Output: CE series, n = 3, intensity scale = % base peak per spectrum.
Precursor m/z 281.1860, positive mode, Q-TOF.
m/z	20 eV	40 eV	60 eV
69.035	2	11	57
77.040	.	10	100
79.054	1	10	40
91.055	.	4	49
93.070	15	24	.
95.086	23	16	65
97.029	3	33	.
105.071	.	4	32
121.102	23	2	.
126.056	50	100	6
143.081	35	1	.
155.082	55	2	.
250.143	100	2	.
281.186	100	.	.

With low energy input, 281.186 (C15H25N2O3+) is the prominent product ion; with high energy input, 77.040 (C6H5+) is.
ADDUCT: [M+H]+
FRAGMENTS: 250.143 C14H20NO3+, 155.082 C7H11N2O2+, 143.081 C6H11N2O2+, 126.056 C6H8NO2+, 121.102 C9H13+, 105.071 C8H9+, 97.029 C5H5O2+, 95.086 C7H11+
FORMULA: C15H24N2O3
SMILES: CNC(=O)C1(C(=O)N2CCC3(CCOCC3)C2C)CC1
NAME: N-methyl-1-{1-methyl-8-oxa-2-azaspiro[4.5]decane-2-carbonyl}cyclopropane-1-carboxamide
